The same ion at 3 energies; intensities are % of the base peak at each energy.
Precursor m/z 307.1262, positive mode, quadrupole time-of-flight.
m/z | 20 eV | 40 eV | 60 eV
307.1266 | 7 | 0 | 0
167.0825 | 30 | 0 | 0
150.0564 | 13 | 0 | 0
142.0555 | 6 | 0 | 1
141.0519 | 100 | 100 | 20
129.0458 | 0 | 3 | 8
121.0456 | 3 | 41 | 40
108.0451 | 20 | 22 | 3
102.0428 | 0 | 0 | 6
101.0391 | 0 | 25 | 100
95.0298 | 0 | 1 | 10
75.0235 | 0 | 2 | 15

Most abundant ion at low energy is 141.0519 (C8H7F2+); at high energy it is 101.0391 (C8H5+).
Which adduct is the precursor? [M+H]+. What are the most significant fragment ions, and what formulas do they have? 167.0825 C8H11N2O2+; 150.0564 C8H8NO2+; 141.0519 C8H7F2+; 101.0391 C8H5+. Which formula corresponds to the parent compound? C16H16F2N2O2. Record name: 3-cyclopropyl-N-[(1S)-1-(2,4-difluorophenyl)ethyl]-5-methyl-1,2-oxazole-4-carboxamide. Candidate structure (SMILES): Cc1onc(C2CC2)c1C(=O)NC(C)c1ccc(F)cc1F.
